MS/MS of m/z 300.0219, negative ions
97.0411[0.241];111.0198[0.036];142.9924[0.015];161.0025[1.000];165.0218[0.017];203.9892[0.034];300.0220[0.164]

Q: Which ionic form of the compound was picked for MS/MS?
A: [M-H]-
Q: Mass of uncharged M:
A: 301.0288
Q: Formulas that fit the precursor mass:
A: C9H6ClF2N7O (+0.4 ppm), C11H12ClN3O3S (+1.3 ppm), C9H11N5O3S2 (-3.8 ppm), C11H12ClF4NS (-7.8 ppm); 60 CHNOPSFCl formulas within 10 ppm
Q: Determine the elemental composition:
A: C11H12ClN3O3S
Q: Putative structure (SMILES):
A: N(Cc1ccccc1Cl)S(=O)(=O)c1c(N)noc1C
Q: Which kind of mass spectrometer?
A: Bruker timsTOF Pro 2
Q: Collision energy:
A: 20/40/60 eV combined
Q: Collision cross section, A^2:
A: 163.1
